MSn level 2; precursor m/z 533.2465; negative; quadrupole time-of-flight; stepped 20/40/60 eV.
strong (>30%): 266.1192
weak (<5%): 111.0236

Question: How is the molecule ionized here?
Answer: [2M-H]-
Question: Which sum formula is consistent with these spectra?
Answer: C14H18FNO3
Question: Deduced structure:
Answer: C1(NC(=O)c2ccc(F)c(O)c2)CCCCC1CO
